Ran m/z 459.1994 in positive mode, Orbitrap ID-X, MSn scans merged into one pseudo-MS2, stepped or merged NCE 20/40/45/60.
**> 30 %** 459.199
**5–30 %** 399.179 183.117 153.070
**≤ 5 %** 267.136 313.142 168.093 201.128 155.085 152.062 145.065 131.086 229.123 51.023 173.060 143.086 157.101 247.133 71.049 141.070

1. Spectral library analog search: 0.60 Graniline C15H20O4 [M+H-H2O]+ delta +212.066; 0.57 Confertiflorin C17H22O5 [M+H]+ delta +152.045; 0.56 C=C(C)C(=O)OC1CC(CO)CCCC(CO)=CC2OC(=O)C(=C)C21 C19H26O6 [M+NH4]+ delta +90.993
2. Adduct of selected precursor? [M+Na]+
3. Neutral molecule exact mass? 436.2097
4. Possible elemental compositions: C18H29N8O3P (+0.4 ppm), C23H32O8 (+1.1 ppm), C22H27F3N4O2 (+3.6 ppm); 72 CHNOPSFCl formulas within 5 ppm
5. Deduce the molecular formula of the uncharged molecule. C23H32O8
6. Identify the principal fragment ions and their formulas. 399.179 C21H28NaO6+; 313.142 C17H22NaO4+; 267.136 C16H20NaO2+
7. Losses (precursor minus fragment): C2H4O2 (acetic acid) to 399.179
8. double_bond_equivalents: 8
9. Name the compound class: Lipids and lipid-like molecules > Prenol lipids > Terpene lactones
10. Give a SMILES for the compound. C=C1C(=O)OC2CC(COC(=O)C(C)C)=C(C(C)CCCOC(C)=O)C(OC(C)=O)C12
